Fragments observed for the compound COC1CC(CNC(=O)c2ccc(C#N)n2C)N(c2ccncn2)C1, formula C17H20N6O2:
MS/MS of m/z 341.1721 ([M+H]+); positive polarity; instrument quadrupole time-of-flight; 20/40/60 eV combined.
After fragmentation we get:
**below 5%** 78.0343 [C5H4N+], 108.0563 [C5H6N3+], 152.0824 [C7H10N3O+], 235.1194 [C11H15N4O2+], 309.1463 [C16H17N6O+]
**5-30%** 120.0565 [C6H6N3+], 137.0587, 160.0876 [C9H10N3+], 192.1140 [C10H14N3O+]
**above 30% of base peak** 133.0404 [C7H5N2O+], 341.1737 [C17H21N6O2+]
CCS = 187.7
